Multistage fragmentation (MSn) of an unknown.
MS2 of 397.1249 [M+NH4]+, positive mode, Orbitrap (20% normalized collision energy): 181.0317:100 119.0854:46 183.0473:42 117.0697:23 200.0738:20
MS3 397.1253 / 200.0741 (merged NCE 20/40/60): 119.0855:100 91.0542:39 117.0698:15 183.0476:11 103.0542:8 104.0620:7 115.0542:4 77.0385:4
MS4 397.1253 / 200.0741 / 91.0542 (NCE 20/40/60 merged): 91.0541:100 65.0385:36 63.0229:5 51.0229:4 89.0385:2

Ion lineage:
C18H25N2O4S2+, minus C9H11NO2S gives C9H14NO2S+, minus C2H7NO2S gives C7H7+
1. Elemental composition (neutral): C18H21NO4S2
2. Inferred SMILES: Cc1ccc(CCS(=O)(=O)NC2CS(=O)(=O)Cc3ccccc32)cc1
